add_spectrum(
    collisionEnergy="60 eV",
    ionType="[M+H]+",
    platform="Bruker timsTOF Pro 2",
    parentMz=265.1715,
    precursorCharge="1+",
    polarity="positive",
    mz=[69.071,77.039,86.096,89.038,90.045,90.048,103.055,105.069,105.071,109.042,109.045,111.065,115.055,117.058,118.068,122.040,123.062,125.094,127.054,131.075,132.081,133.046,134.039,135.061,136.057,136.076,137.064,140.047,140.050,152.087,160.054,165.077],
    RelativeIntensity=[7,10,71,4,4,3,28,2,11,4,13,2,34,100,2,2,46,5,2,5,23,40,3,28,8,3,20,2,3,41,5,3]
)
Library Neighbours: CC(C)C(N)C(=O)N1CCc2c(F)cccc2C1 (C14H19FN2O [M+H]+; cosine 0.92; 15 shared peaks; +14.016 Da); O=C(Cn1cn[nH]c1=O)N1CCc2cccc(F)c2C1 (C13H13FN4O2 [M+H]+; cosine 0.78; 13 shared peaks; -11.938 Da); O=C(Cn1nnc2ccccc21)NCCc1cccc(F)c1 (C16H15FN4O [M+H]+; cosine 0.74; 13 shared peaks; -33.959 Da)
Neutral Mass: 264.1638
Candidate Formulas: C15H21FN2O (+1.6 ppm), C15H24N2S (-6.8 ppm), C8H18F2N8 (+7.5 ppm); 9 CHNOPSFCl formulas within 10 ppm
Formula: C15H21FN2O
Diagnostic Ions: 109.045 = fluorobenzyl, 77.039 = phenyl
Rdbe: 6
Smiles: CCCCC(N)C(=O)N1CCc2c(F)cccc2C1
